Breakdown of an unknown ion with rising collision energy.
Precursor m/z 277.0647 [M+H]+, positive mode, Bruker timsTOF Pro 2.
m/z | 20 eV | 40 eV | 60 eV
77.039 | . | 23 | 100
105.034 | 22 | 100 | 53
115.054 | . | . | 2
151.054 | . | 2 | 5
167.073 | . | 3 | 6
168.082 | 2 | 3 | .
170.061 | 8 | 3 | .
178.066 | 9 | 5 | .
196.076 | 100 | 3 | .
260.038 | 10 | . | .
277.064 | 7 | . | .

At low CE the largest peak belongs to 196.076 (C13H10NO+); by high CE, 77.039 (C6H5+) is largest.
Question: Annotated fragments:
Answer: 196.076 C13H10NO+; 105.034 C7H5O+; 77.039 C6H5+
Question: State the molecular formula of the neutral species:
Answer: C13H12N2O3S
Question: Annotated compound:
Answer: N-(3-sulfamoylphenyl)benzamide
Question: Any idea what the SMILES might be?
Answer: c1ccc(S(N)(=O)=O)cc1NC(=O)c1ccccc1
